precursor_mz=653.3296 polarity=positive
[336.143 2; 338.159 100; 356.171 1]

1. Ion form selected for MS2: [2M+Na]+
2. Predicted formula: C16H21N5O2
3. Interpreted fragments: 338.159 C16H21N5NaO2+
4. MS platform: Bruker timsTOF Pro 2
5. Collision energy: 20 eV
6. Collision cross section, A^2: 250.2
